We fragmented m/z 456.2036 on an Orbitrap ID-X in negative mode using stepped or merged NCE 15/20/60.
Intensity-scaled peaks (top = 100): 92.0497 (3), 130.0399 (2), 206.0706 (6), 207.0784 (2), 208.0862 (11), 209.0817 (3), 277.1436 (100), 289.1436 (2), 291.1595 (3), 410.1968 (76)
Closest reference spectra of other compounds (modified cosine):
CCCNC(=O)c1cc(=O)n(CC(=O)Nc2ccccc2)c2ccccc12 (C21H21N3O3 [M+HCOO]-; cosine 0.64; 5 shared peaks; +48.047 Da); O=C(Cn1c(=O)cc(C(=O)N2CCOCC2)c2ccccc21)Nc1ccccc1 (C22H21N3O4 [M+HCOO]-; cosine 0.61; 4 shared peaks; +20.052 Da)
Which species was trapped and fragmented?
[M+HCOO]-
Determine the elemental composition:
C25H25N5O
Fragment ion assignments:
410.1968 C25H24N5O-
What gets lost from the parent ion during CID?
CH2O2 (formic acid from the adduct) to 410.1968
Chemical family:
Substituted pyrroles
SMILES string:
C1CCCCN1c1ncnc2c(-c3ccccc3)cn(CC(=O)Nc3ccccc3)c12
Proper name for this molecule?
N-PHENYL-2-[7-PHENYL-4-(PIPERIDIN-1-YL)-5H-PYRROLO[3,2-D]PYRIMIDIN-5-YL]ACETAMIDE
